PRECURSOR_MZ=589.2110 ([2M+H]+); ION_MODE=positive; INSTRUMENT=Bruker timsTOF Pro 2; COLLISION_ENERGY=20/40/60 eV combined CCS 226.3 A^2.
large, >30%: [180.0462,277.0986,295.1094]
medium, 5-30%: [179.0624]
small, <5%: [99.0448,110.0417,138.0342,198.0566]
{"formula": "C14H15FN2O4", "fragments": "295.1094 C14H16FN2O4+; 277.0986 C14H14FN2O3+; 99.0448 C5H7O2+", "smiles": "CC(=O)Nc1cc(C(=O)NCC2(C(=O)O)CC2)ccc1F", "name": "1-{[(3-acetamido-4-fluorophenyl)formamido]methyl}cyclopropane-1-carboxylic acid"}
